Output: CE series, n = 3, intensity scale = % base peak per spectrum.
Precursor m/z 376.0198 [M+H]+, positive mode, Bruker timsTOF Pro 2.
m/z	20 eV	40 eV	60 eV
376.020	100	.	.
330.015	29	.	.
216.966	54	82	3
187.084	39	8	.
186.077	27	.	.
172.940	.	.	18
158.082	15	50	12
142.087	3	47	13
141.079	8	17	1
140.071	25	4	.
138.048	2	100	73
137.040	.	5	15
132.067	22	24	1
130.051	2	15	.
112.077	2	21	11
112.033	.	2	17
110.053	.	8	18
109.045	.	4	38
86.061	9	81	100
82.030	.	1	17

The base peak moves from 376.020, C14H16BrFNO5+, at the lowest energy to 86.061, C4H8NO+, at the highest.
- Determine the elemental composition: C14H15BrFNO5
- SMILES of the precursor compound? CC(Oc1ccc(F)cc1Br)C(=O)N1CCOC(C(=O)O)C1
